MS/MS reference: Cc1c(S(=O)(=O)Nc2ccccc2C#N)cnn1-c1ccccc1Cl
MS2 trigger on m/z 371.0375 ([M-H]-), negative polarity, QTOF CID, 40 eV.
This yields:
high (>30%): 371.039	191.038. mid (5-30%): 189.023	190.030	117.045	230.072	116.038	282.044	266.050	229.064	344.027	102.035. low (<5%): 150.011	265.042	166.041.
CCS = 185.2
